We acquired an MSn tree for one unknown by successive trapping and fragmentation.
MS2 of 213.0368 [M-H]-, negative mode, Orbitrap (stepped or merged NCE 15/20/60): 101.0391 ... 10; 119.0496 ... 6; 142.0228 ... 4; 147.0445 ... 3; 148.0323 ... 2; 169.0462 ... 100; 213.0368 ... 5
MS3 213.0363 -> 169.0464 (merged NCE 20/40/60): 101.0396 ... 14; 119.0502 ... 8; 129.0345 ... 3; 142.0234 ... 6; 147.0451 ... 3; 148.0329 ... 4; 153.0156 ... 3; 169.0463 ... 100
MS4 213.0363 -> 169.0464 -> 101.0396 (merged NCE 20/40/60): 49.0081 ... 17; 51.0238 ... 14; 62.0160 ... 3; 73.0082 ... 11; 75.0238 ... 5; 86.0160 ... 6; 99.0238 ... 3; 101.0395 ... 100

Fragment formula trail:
C10H7F2O3- -(CO2)-> C9H7F2O-
formula: C10H8F2O3
smiles: O=C(O)C1COc2c(F)cc(F)cc2C1
name: 6,8-difluoro-3,4-dihydro-2H-1-benzopyran-3-carboxylic acid
